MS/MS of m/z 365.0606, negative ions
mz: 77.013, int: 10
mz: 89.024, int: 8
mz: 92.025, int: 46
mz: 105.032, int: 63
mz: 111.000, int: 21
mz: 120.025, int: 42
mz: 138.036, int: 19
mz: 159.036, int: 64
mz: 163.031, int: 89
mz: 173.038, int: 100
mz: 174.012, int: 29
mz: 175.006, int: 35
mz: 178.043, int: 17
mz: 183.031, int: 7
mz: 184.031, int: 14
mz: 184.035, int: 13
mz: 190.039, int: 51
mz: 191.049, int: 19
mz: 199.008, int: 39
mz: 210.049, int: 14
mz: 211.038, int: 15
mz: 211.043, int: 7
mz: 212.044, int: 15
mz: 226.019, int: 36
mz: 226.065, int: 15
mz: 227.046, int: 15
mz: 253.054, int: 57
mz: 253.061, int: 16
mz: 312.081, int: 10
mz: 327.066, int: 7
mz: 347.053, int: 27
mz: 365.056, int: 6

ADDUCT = [M-H]-
FORMULA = C19H12ClFN4O
FRAGMENTS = 347.053 C19H9ClFN4-; 312.081 C19H9FN4-; 190.039 C12H4N3-
RDBE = 15
SMILES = O=C(Nc1c(-c2ccc(F)cc2)nc2ncccn12)c1ccc(Cl)cc1
INSTRUMENT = Bruker timsTOF Pro 2
COLLISION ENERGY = 60 eV
CCS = 184.0
